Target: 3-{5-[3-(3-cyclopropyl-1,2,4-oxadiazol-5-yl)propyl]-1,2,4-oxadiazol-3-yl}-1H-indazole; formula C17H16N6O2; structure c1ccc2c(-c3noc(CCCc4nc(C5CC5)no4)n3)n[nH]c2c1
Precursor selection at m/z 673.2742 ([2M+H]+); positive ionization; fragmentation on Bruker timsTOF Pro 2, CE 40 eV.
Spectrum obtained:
mz: [83.061, 125.071, 137.072, 151.087, 159.070, 179.083, 337.141]
intensity: [2.6, 5.1, 5.1, 9.4, 4.8, 28.8, 100.0]
ann: ["C4H7N2+", "C6H9N2O+", "C7H9N2O+", "C8H11N2O+", null, null, "C17H17N6O2+"]
Collision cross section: 245.6
